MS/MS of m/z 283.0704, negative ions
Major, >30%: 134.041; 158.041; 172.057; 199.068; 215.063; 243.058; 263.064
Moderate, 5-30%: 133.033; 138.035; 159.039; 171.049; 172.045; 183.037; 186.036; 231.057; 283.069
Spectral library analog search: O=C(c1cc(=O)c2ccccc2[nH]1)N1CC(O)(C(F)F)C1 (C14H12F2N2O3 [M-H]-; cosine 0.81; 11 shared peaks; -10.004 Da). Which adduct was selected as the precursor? [M-H]-. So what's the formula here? C13H11F3N2O2. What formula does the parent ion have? C13H10F3N2O2-. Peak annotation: 263.064 C13H9F2N2O2-; 243.058 C13H8FN2O2-; 215.063 C12H8FN2O-; 199.068 C12H8FN2-; 134.041 C8H5FN-. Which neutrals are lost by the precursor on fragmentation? FH (hydrogen fluoride) to 263.064. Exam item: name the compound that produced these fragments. 3-(difluoromethyl)-1-(5-fluoro-1H-indole-2-carbonyl)azetidin-3-ol. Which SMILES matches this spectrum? O=C(c1cc2cc(F)ccc2[nH]1)N1CC(O)(C(F)F)C1. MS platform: Bruker timsTOF Pro 2. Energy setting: stepped 20/40/60 eV. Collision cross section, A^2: 154.9.
